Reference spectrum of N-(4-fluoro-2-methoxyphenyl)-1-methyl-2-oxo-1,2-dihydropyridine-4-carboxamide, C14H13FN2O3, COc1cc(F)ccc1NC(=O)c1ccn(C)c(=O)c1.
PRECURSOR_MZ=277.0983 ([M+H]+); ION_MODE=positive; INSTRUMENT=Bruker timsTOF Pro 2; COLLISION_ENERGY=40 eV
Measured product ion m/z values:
109.053 : 1.000
233.072 : 0.179
80.051 : 0.142
234.081 : 0.125
136.039 : 0.090
245.073 : 0.073
176.056 : 0.033
217.078 : 0.033
126.056 : 0.027
80.047 : 0.026
190.065 : 0.024
Ion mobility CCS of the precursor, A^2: 166.4
